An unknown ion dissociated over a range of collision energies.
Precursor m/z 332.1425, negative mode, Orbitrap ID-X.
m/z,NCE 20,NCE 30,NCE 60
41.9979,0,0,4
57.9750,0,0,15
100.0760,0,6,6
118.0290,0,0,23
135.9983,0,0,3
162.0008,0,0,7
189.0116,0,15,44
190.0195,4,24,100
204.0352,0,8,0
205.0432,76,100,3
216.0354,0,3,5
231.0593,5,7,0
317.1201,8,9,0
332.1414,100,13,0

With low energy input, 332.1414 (C17H22N3O2S-) is the prominent product ion; with high energy input, 190.0195 (C9H6N2OS-) is.
{"adduct": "[M-H]-", "fragments": "205.0432 C10H9N2OS-, 190.0195 C9H6N2OS-, 189.0116 C9H5N2OS-", "formula": "C17H23N3O2S", "smiles": "COc1ccc(-c2cnc(SCCNC(=O)C(C)(C)C)[nH]2)cc1"}
